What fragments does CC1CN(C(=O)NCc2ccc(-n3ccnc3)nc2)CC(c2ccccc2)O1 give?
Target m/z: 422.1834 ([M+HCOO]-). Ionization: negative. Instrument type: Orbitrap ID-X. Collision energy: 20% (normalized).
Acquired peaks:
#MZ,rel_int,Ion
44.9977,39,
119.0498,3,C8H7O-
132.0814,3,C9H10N-
171.0671,3,C9H7N4-
176.1074,38,C11H14NO-
199.0619,48,C10H7N4O-
256.1198,5,C13H14N5O-
376.1777,100,C21H22N5O2-
